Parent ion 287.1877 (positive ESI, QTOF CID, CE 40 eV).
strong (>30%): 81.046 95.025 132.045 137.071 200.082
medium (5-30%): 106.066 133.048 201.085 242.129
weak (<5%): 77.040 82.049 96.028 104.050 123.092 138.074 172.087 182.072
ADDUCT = [M+H]+
NEUTRAL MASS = 286.1794
PRECURSOR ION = C16H23N4O+
FRAGMENTS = 200.082 C11H10N3O+, 132.045 C8H6NO+, 95.025 C4H3N2O+
FORMULA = C16H22N4O
RDBE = 8
GROUPS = amide, tertiary amine, benzene ring, pyrazole
SMILES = CC(C)n1ccc(C(=O)Nc2ccccc2CN(C)C)n1
